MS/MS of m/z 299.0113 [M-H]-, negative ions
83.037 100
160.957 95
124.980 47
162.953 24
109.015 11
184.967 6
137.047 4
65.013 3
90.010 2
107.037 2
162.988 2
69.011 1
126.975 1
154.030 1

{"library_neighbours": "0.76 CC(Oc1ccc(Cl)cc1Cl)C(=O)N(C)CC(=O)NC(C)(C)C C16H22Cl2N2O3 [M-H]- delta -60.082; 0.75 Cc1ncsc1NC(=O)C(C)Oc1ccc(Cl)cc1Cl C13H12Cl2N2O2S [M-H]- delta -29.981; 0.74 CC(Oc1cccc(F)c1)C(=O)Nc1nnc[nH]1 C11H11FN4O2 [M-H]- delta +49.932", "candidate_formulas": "C11H10Cl2N4O2 (+1.7 ppm), C8H6FN6O4P (+4.5 ppm), C7H8ClF3N6S (+4.7 ppm), C9H8N4O6S (+7.1 ppm); 73 CHNOPSFCl formulas within 10 ppm", "formula": "C11H10Cl2N4O2", "precursor_ion": "C11H9Cl2N4O2-", "fragments": "160.957 C6H3Cl2O-; 137.047 C5H5N4O-; 124.980 C6H2ClO-; 109.015 C3HN4O-; 83.037 C2H3N4-", "smiles": "Clc1c(Cl)cccc1OC(C)C(=O)Nc1nnc[nH]1", "name": "2-(2,3-dichlorophenoxy)-N-(4H-1,2,4-triazol-3-yl)propanamide", "instrument": "Bruker timsTOF Pro 2", "collision_energy": "60 eV", "ccs": "164.7"}
